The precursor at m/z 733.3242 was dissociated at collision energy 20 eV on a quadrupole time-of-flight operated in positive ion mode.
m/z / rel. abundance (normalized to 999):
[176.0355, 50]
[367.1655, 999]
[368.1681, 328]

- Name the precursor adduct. [2M+H]+
- Top-ranked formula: C21H22N2O4
- Composition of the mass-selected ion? C42H45N4O8+
- Annotated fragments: 367.1655 C21H23N2O4+, 176.0355 C9H6NO3+
- Moieties: amide; lactam; methoxy; benzene ring
- Molecular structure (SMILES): COc1ccc2c(c1)CC(C)N(C(=O)c1ccc3c(c1)OCC(=O)N3)C2C
- What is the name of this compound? 7-(6-methoxy-1,3-dimethyl-1,2,3,4-tetrahydroisoquinoline-2-carbonyl)-3,4-dihydro-2H-1,4-benzoxazin-3-one
